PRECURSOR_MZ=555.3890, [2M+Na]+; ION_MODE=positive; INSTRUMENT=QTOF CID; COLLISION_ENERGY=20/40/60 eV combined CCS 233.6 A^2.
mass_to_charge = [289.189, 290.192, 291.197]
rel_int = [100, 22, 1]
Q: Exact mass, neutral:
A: 266.1994
Q: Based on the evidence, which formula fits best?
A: C15H26N2O2
Q: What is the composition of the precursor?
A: C30H52N4NaO4+
